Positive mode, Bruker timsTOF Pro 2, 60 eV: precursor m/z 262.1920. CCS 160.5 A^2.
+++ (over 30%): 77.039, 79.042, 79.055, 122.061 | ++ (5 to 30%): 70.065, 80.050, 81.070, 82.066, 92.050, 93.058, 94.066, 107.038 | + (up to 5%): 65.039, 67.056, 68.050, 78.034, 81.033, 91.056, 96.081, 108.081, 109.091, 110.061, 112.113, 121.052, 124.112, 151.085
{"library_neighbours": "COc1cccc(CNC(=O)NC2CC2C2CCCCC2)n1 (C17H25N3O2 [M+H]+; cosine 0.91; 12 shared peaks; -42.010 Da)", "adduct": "[M+H]+", "candidate_formulas": "C12H24FN3O2 (-2.0 ppm), C15H23N3O (+2.3 ppm), C14H28ClNO (-4.7 ppm), C8H20FN9 (+8.2 ppm); 5 CHNOPSFCl formulas within 10 ppm", "formula": "C15H23N3O", "fragments": "122.061 C7H8NO+, 107.038 C6H5NO+, 94.066 C6H8N+, 92.050 C6H6N+, 81.070 C6H9+, 79.055 C6H7+, 79.042 C5H5N+, 77.039 C6H5+", "smiles": "COc1cccc(CNCC2CN3CCC2CC3)n1", "name": "({1-azabicyclo[2.2.2]octan-3-yl}methyl)[(6-methoxypyridin-2-yl)methyl]amine"}
